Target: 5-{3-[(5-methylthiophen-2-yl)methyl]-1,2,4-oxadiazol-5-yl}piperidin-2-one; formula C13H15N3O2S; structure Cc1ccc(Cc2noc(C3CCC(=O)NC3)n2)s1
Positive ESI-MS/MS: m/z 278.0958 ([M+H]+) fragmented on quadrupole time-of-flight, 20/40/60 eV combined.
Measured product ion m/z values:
Peak m/z   I
---------------------
77.0396    0.07
78.0470    0.06
98.0610    0.13
111.0270   1.00
113.0300   0.13
120.0687   0.03
126.0379   0.05
126.0554   0.03
136.0219   0.12
153.0487   0.35
207.0598   0.04
249.0699   0.08
278.0966   0.07
